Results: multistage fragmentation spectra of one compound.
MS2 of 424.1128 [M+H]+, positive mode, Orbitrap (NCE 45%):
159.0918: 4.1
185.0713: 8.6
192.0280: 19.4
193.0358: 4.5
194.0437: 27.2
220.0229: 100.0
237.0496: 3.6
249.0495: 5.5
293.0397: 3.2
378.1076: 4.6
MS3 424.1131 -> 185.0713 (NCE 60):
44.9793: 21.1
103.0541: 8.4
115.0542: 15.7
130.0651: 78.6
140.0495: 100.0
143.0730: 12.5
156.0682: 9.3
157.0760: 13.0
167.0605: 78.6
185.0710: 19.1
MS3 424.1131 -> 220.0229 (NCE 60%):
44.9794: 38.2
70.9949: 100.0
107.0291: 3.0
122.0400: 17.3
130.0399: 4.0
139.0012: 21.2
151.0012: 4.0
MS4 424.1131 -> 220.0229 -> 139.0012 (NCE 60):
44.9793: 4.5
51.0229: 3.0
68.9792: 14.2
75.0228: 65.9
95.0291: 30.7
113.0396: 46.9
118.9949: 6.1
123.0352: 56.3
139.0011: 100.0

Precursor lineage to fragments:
C22H19FN3O3S+ -(C11H10FNO2S)-> C11H9N2O+
C22H19FN3O3S+ -(C11H12N2O2)-> C11H7FNOS+
Best-fit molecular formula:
C22H18FN3O3S
Which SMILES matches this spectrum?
Cc1nc(-c2ccccc2F)sc1C(=O)NC(Cc1c[nH]c2ccccc12)C(=O)O
